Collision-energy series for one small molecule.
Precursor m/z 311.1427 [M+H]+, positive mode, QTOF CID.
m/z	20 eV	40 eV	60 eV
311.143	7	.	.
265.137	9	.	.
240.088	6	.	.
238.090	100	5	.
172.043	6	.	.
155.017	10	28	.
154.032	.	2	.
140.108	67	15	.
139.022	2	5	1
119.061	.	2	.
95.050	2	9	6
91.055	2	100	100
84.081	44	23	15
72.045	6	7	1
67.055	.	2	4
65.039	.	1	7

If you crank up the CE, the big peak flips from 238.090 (C12H16NO2S+) to 91.055 (C7H7+).
formula: C15H22N2O3S
smiles: CCNC(=O)C1(NS(=O)(=O)c2ccc(C)cc2)CCCC1
